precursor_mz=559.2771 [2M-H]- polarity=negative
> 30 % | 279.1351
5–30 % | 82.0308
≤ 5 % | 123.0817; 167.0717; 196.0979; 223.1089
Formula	C14H20N2O4
Precursor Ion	C28H39N4O8-
Fragments	279.1351 C14H19N2O4-, 196.0979 C10H14NO3-, 82.0308 C4H4NO-
Groups	carboxylic acid; amide
Smiles	Cc1conc1CNC(=O)CC1CCC(C(=O)O)CC1
Instrument	Bruker timsTOF Pro 2
Collision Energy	40 eV
Ccs	230.7
